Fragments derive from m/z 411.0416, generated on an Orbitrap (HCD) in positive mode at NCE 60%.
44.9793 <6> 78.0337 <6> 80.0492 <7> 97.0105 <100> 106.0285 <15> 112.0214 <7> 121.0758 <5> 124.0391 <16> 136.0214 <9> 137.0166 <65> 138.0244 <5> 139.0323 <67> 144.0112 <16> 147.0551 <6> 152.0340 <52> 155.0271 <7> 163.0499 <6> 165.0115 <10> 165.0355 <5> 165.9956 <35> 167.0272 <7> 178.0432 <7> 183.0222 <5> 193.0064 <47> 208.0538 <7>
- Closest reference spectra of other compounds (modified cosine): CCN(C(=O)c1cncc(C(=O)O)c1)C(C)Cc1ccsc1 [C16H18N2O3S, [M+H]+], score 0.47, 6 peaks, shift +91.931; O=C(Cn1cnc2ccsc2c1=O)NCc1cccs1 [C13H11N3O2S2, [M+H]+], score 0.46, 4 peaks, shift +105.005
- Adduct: [M+H]+
- Neutral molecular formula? C15H14N4O6S2
- Exercise: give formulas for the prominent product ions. 152.0340 C7H6NO3+; 139.0323 C6H7N2S+; 137.0166 C6H5N2S+
- Double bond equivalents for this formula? 11
- What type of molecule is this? Beta lactams
- List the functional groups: carboxylic acid; amide; lactam; thioether; thiazole
- Structure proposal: c1sc(N)nc1C(=CCC(=O)O)C(=O)NC1C(=O)N2C(C(=O)O)=CCSC12
- Proposed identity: ceftibuten
